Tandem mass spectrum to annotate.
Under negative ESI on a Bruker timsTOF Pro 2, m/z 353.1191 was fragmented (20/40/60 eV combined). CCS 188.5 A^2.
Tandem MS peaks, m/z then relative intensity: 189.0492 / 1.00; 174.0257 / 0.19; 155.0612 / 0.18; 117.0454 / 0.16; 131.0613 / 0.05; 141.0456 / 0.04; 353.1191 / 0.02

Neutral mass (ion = [M-H]-): 353.1191 + 1.0073 = 354.1264 Da.
Considering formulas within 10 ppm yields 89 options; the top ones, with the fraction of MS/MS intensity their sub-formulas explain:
C11H17F3N6O4 +0.1 ppm, 86%
C17H18N6OS +0.3 ppm, 100%
C14H19FN6O2S -3.0 ppm, 100%
C16H22N2O5S +4.0 ppm, 100%
C15H23N4O2PS -4.4 ppm, 100%
Product-ion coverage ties C17H18N6OS with C16H22N2O5S; formula assigned as C17H18N6OS (+0.3 ppm, RDBE 12).
How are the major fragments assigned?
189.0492 C10H9N2S-, loss of C7H8N4O
174.0257 C9H6N2S-, loss of C8H11N4O
Parts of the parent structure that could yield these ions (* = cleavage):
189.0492 *Nc1cccnc1-c1csc(C)c1
174.0257 *Nc1cccnc1-c1csc(*)c1
Pretty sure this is Cc1cc(-c2ncccc2NC(=O)NC2CCc3ncnn3C2)cs1 - formula checks out as C17H18N6OS.
